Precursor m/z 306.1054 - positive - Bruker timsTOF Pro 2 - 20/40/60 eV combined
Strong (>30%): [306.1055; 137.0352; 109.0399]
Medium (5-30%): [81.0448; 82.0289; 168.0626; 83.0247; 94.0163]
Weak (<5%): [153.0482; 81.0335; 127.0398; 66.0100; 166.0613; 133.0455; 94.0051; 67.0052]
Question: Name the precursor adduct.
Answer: [M+H]+
Question: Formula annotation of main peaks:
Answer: 168.0626 C9H8F2N+; 137.0352 C6H5N2O2+; 109.0399 C5H5N2O+; 94.0163 C4H2N2O+; 82.0289 C4H4NO+; 81.0448 C4H5N2+
Question: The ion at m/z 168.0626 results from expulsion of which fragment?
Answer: C6H6N2O2
Question: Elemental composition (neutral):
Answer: C15H13F2N3O2
Question: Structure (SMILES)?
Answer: COc1ccc(C(=O)N2CCc3c(F)ccc(F)c3C2)nn1
